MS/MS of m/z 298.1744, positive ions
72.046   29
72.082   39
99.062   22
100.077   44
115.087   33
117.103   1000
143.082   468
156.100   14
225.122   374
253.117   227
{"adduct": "[M+H]+", "candidate_formulas": "C12H22F3N3O2 (+2.4 ppm), C9H24ClN7O2 (-3.0 ppm), C11H24FN3O5 (-9.7 ppm); 16 CHNOPSFCl formulas within 10 ppm", "formula": "C12H22F3N3O2", "rdbe": "2", "smiles": "CCC(C)C(NC(=O)NC(C)C(=O)N(C)C)C(F)(F)F", "instrument": "Bruker timsTOF Pro 2", "collision_energy": "20/40/60 eV combined"}
